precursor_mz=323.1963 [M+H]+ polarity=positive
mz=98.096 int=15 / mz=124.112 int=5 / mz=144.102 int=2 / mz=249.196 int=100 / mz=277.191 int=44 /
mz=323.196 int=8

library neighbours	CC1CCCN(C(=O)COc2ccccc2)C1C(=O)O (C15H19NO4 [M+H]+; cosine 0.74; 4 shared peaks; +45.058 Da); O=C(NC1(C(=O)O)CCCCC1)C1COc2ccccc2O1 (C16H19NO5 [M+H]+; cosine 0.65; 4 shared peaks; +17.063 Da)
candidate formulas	C17H26N2O4 (-0.7 ppm), C17H32ClFS (-2.2 ppm), C10H23FN8O3 (+4.1 ppm), C10H23F5N6 (-4.4 ppm), C17H29ClF2O (+4.7 ppm); 12 CHNOPSFCl formulas within 5 ppm
formula	C17H26N2O4
precursor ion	C17H27N2O4+
fragments	277.191 C16H25N2O2+; 249.196 C15H25N2O+; 98.096 C6H12N+
smiles	C1CCCC2CC3C(=O)N(C(CCC)C(=O)O)C(C)C(=O)N3C12
name	Perindoprilat Lactam A
instrument	Orbitrap ID-X
collision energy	NCE 30%
